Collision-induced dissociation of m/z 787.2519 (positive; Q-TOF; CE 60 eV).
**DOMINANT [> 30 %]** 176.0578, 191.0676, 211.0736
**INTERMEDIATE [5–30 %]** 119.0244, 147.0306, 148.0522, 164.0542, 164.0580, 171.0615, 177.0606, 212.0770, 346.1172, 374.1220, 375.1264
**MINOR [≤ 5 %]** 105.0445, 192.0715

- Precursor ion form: [2M+H]+
- Candidate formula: C18H15F4N5O
- Give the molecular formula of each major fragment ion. 147.0306 C6H3N4O+
- Structure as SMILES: O=C(c1ccc2[nH]nnc2n1)N1CCC(F)(c2ccccc2C(F)(F)F)CC1
